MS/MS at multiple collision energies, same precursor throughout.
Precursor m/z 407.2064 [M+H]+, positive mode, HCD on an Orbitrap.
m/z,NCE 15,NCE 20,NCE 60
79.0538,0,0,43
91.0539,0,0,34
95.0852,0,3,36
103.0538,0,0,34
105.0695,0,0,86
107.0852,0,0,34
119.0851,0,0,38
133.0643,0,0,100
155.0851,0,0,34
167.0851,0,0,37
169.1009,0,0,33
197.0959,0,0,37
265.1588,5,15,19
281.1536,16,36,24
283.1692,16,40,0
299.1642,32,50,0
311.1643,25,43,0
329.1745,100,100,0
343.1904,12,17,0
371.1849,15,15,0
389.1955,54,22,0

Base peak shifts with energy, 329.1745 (C20H25O4+) first, then 133.0643 (C9H9O+) at the top of the ramp.
1. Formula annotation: C22H30O7
2. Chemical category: Prenol lipids
3. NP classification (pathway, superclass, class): Terpenoids / Diterpenoids
4. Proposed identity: Lasiokaurin
5. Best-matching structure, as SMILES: C=C1C(=O)C23C(O)C1CCC2C12COC3(O)C(O)C1C(C)(C)CCC2OC(C)=O
